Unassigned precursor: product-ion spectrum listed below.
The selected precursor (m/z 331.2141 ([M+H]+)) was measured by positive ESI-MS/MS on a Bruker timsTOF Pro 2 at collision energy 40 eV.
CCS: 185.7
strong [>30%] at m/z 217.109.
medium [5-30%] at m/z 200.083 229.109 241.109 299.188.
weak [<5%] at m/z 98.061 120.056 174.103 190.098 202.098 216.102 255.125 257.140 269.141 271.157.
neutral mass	330.2056
precursor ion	C18H27N4O2+
fragments	299.188 C17H23N4O+; 255.125 C14H15N4O+; 241.109 C13H13N4O+; 229.109 C12H13N4O+; 217.109 C11H13N4O+; 200.083 C11H10N3O+
neutral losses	CH4O (methanol) to 299.188
formula	C18H26N4O2
rdbe	8
groups	methoxy, aniline nitrogen, pyridine, pyrimidine
name	2-{6-[(2-ethyl-2-methoxybutyl)amino]pyridin-3-yl}-5,6-dimethyl-3,4-dihydropyrimidin-4-one
smiles	CCC(CC)(CNc1ccc(-c2nc(C)c(C)c(=O)[nH]2)cn1)OC
